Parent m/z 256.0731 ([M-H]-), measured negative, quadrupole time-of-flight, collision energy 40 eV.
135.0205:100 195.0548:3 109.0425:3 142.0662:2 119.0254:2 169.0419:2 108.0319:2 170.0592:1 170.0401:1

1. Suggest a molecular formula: C13H11N3O3
2. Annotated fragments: 135.0205 C6H3N2O2-
3. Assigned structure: c1(C(N)=O)cccc(C(=O)Nc2ncccc2O)c1
